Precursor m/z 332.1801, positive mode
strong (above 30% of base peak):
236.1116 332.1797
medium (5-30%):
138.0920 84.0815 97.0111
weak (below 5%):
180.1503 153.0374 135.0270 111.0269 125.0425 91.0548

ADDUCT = [M+H]+
CANDIDATE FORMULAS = C13H28F2NO4P (+1.3 ppm), C17H30ClNOS (-2.5 ppm), C18H25N3OS (+3.0 ppm), C12H27F2N3O3S (-3.9 ppm), C11H26FN3O7 (-8.0 ppm); 35 CHNOPSFCl formulas within 10 ppm
FORMULA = C18H25N3OS
SMILES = Cc1cc(C)n(CC2CCCN2C(=O)CCCc2cccs2)n1
NAME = 1-{2-[(3,5-dimethyl-1H-pyrazol-1-yl)methyl]pyrrolidin-1-yl}-4-(thiophen-2-yl)butan-1-one
INSTRUMENT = Bruker timsTOF Pro 2
COLLISION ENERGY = 20/40/60 eV combined
